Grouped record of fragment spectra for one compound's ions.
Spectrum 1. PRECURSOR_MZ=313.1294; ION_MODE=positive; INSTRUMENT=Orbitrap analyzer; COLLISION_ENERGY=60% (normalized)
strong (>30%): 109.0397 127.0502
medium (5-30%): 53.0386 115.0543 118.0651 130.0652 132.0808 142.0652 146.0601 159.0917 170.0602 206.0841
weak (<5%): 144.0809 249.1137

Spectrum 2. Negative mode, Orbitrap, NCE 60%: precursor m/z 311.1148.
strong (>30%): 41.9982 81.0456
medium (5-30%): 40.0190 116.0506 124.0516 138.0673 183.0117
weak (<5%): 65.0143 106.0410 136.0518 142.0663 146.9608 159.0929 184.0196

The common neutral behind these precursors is 312.1221 from 313.1294 as [M+H]+; 312.1221 from 311.1148 as [M-H]-.
{"formula": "C16H16N4O3", "fragments": "from the [M-H]- precursor, 138.0673 C6H8N3O-; 116.0506 C8H6N-; 81.0456 C4H5N2-; 41.9982 CNO-; 40.0190 C2H2N-", "smiles": "c12ccccc1[nH]cc2CC(NC(=O)c1cc(C)[nH]n1)C(=O)O"}
